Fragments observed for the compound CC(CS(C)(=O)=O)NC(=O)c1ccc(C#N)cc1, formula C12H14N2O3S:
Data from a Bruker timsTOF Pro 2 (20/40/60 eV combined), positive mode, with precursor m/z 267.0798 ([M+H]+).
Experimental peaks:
strong (>30%): 102.0345 130.0296
medium (5-30%): 75.0233 187.0873
weak (<5%): 76.0184 121.0326 267.0802
